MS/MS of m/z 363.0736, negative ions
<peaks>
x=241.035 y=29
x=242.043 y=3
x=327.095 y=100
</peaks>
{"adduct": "[M+Cl]-", "formula": "C18H17FN2OS", "smiles": "CC(=O)NCCSc1c(-c2ccc(F)cc2)[nH]c2ccccc12", "instrument": "Orbitrap ID-X", "collision_energy": "NCE 20%"}
